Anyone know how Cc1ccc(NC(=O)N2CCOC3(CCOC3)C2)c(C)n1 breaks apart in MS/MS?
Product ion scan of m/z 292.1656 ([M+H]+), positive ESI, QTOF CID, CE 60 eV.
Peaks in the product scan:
77.0392 = 3 <C6H5+>
78.0345 = 4 <C5H4N+>
79.0550 = 3 <C6H7+>
80.0500 = 10 <C5H6N+>
92.0501 = 3 <C6H6N+>
93.0580 = 5 <C6H7N+>
94.0655 = 9 <C6H8N+>
105.0452 = 6 <C6H5N2+>
106.0525 = 3 <C6H6N2+>
106.0658 = 5 <C7H8N+>
121.0764 = 48 <C7H9N2+>
133.0401 = 3 <C7H5N2O+>
134.0475 = 2 <C7H6N2O+>
148.0637 = 5 <C8H8N2O+>
149.0713 = 100 <C8H9N2O+>
CCS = 169.5
